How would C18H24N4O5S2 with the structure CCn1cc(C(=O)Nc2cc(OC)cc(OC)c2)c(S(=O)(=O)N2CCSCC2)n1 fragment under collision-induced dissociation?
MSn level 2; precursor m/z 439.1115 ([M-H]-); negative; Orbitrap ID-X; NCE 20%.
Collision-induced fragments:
- 379.108 <100>
- 439.112 <14>
- 310.949 <9>
- 260.053 <5>
- 58.996 <4>
